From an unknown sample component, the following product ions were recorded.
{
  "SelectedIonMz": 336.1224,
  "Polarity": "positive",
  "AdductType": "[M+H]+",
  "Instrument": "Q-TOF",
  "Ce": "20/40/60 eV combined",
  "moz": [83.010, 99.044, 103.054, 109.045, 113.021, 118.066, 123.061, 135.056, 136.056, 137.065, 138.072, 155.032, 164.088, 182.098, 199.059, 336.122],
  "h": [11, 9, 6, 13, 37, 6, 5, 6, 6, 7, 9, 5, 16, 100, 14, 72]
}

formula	C15H17F4NO3
smiles	C(OCCC(=O)N1CCOC(c2ccccc2F)C1)C(F)(F)F
